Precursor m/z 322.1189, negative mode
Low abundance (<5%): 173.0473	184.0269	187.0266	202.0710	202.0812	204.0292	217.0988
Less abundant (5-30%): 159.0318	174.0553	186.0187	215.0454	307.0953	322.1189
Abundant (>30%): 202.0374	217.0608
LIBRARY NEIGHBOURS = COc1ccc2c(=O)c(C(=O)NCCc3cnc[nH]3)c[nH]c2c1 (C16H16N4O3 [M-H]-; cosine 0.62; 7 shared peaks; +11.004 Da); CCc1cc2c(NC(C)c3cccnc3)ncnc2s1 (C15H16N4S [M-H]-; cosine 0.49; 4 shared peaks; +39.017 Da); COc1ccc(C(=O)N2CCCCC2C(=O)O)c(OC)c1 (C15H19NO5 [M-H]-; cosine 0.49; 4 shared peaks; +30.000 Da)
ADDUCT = [M-H]-
NEUTRAL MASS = 323.1270
CANDIDATE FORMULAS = C15H21ClF3NO (-0.6 ppm), C18H17N3O3 (-2.5 ppm), C18H20ClF2N (+2.9 ppm), C11H23ClN5O2P (-5.0 ppm); 22 CHNOPSFCl formulas within 5 ppm
FORMULA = C18H17N3O3
FRAGMENTS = 307.0953 C17H13N3O3-, 217.0608 C11H9N2O3-, 215.0454 C11H7N2O3-, 202.0374 C10H6N2O3-, 186.0187 C10H4NO3-, 184.0269 C10H4N2O2-, 174.0553 C10H8NO2-, 159.0318 C9H5NO2-
SMILES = COc1ccc2c(=O)c(C(=O)NCCc3ccccn3)c[nH]c2c1
INSTRUMENT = Orbitrap ID-X
COLLISION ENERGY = NCE 45
